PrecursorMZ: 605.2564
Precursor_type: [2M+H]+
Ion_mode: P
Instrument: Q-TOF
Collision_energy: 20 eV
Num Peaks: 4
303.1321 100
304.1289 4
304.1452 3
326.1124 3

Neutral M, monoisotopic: 302.1242. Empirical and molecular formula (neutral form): C14H17F3N2O2.
